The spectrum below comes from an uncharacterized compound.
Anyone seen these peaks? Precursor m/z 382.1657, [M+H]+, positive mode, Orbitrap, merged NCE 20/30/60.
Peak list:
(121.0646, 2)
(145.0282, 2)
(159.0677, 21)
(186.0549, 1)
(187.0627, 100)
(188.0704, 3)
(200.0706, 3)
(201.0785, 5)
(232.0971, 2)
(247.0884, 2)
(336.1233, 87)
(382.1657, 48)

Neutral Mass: 381.1576
Precursor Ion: C22H24NO5+
Neutral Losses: C2H6O (ethanol) to 336.1233
Formula: C22H23NO5
Rdbe: 12
Smiles: CCOCCn1ccc2c(OCC(=O)c3ccc(OC)cc3)cccc2c1=O
